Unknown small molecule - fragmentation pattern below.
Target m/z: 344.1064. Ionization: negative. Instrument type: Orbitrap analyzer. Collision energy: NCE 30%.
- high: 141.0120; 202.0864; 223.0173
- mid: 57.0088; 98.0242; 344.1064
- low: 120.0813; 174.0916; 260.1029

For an [M-H]- ion, the uncharged species has mass 344.1064 + 1.0073 = 345.1137 Da.
5 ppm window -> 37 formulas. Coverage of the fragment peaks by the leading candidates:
C16H21ClFNO4 -1.8 ppm, 96%
C17H19N3O3S -3.0 ppm, 100%
C9H21ClFN7O2S -3.8 ppm, 100%
Result: C17H19N3O3S (-3.0 ppm, RDBE 10). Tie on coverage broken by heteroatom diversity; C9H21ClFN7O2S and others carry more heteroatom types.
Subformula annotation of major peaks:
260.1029 C13H14N3O3-, loss of C4H4S
223.0173 C9H7N2O3S-, loss of C8H11N
202.0864 C12H12NO2-, loss of C5H6N2OS
174.0916 C11H12NO-, loss of C6H6N2O2S
141.0120 C5H5N2OS-, loss of C12H13NO2
98.0242 C4H4NO2-, loss of C13H14N2OS
57.0088 CHN2O-, loss of C16H17NO2S
These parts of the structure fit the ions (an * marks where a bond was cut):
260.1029 *C(=O)NNC(=O)CCC(=O)Nc1ccc(C)c(C)c1
223.0173 *C(=O)CCC(=O)NNC(=O)c1cccs1
202.0864 *C(=O)CCC(=O)Nc1ccc(C)c(C)c1
174.0916 *CCC(=O)Nc1ccc(C)c(C)c1
These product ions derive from Cc1cc(NC(=O)CCC(=O)NNC(=O)c2cccs2)ccc1C, molecular formula C17H19N3O3S.
